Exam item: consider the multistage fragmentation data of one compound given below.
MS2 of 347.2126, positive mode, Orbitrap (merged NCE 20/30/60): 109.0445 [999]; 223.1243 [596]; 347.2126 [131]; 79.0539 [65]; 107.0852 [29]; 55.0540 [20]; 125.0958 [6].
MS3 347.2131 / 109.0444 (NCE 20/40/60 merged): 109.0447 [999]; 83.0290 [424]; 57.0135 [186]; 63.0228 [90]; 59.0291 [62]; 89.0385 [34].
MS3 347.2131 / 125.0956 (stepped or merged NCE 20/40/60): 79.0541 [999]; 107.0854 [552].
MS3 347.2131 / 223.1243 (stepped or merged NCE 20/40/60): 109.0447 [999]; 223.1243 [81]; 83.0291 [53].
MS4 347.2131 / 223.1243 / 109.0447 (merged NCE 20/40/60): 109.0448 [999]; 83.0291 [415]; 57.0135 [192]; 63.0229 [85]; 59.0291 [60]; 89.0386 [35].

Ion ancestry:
C20H28FN2O2+, minus C13H22N2O2 gives C7H6F+
C20H28FN2O2+, minus C12H15FN2O gives C8H13O+
C20H28FN2O2+, minus C8H12O gives C12H16FN2O+, minus C5H10N2O gives C7H6F+
Q: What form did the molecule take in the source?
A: [M+H]+
Q: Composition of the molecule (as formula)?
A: C20H27FN2O2
Q: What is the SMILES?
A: N(CC1CC(=O)N(Cc2ccc(F)cc2)C1)C(=O)CCC1CCCC1
